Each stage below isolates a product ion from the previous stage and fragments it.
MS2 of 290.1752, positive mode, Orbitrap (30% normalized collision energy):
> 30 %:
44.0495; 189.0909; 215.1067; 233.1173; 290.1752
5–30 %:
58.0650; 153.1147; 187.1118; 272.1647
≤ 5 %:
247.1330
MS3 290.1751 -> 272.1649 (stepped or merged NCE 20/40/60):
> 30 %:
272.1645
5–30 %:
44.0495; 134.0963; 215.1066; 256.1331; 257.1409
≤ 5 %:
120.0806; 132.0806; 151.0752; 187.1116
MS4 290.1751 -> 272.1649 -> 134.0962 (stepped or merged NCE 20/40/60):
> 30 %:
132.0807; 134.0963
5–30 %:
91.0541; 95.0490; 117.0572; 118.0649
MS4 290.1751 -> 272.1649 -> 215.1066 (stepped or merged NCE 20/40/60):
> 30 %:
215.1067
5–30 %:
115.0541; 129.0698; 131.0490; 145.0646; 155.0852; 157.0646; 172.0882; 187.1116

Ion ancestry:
C17H24NO3+ -(H2O)-> C17H22NO2+ -(C8H10O2)-> C9H12N+
C17H24NO3+ -(H2O)-> C17H22NO2+ -(C3H7N)-> C14H15O2+
{"adduct": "[M+H]+", "formula": "C17H23NO3", "np_class": "Alkaloids > Tyrosine alkaloids", "smiles": "COc1ccc2c3c1OC1CC(O)CCC31CCN(C)C2", "name": "Lycoramine"}
